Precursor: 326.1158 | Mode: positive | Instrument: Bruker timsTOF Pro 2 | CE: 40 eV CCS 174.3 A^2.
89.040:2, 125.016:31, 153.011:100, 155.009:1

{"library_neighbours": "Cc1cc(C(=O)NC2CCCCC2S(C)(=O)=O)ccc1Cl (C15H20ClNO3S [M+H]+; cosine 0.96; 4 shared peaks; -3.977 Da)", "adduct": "[M+H]+", "neutral_mass": "325.1081", "formula": "C16H20ClNO4", "fragments": "153.011 C8H6ClO+; 125.016 C7H6Cl+", "diagnostic_ions": "125.016 = chlorobenzyl", "smiles": "Cc1cc(C(=O)NCC2(CC(=O)O)CCOCC2)ccc1Cl"}
